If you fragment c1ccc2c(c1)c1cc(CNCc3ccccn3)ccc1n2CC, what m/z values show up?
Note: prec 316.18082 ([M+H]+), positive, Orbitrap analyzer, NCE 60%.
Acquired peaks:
strong (>30%): 180.08116 208.11258
medium (5-30%): 179.07349 193.08903
weak (<5%): 152.06229 192.08141
